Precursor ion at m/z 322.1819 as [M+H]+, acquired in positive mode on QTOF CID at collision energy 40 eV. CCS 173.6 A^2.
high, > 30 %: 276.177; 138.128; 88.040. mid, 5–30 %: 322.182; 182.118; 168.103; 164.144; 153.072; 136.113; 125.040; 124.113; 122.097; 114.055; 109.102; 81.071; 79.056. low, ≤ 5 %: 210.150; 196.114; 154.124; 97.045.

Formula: C18H24FNO3
Smiles: O=C(O)C1CC2CCCCC2N1CCCOc1ccc(F)cc1
